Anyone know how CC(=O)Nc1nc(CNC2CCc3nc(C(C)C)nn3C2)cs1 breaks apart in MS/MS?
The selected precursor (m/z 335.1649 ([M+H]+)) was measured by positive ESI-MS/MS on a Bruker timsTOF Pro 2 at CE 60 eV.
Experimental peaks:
strong (>30%): 113.0172
medium (5-30%): 70.9950 86.0060 138.1027 148.0871 164.1186
weak (<5%): 68.0497 69.0446 122.0714 126.1024 149.0936 155.0288 181.1451
Collision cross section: 172.5
